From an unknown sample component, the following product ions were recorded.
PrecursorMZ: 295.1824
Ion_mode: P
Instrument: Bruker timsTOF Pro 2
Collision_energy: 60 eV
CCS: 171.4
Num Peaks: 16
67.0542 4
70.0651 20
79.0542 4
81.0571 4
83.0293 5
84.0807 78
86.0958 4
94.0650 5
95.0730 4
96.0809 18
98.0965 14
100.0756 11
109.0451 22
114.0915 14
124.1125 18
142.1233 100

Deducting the [M+H]+ adduct from the precursor gives 295.1824 - 1.0073 = 294.1751 Da.
Filtering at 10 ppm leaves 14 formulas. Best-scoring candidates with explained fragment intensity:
C16H23FN2O2 +2.6 ppm, 100%
C19H22N2O +6.5 ppm, 92%
C9H20F2N8O +7.9 ppm, 93%
C16H23FN2O2 is favoured by the fragmentation data (+2.6 ppm; RDBE 6).
Assign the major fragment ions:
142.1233 C8H16NO+, loss of C8H8FNO
109.0451 C7H6F+, loss of C9H18N2O2; fluorobenzyl
96.0809 C6H10N+, loss of C10H14FNO2
84.0807 C5H10N+, loss of C11H14FNO2
70.0651 C4H8N+, loss of C12H16FNO2
The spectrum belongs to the C16H23FN2O2 compound CC1CN(C(C)C(=O)NCc2ccccc2F)CC(C)O1.
